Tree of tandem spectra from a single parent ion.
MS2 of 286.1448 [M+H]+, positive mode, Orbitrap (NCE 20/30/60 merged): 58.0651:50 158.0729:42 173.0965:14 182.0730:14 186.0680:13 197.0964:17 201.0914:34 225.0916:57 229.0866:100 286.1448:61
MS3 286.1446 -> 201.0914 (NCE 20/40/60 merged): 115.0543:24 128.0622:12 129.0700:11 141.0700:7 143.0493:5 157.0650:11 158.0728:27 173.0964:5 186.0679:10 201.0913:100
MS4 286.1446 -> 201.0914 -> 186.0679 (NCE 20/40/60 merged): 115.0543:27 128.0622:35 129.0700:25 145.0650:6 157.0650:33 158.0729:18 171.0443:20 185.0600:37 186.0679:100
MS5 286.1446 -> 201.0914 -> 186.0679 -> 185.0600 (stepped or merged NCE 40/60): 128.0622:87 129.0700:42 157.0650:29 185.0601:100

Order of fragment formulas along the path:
C17H20NO3+ -(C4H7NO)-> C13H13O2+ -(CH3)-> C12H10O2+ -(H)-> C12H9O2+
Suggest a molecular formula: C17H19NO3
Which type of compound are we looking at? Galanthamine-type amaryllidaceae alkaloids
Q: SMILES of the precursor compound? COc1ccc2c3c1OC1CC(=O)C=CC31CCN(C)C2
Annotated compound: Galanthaminone
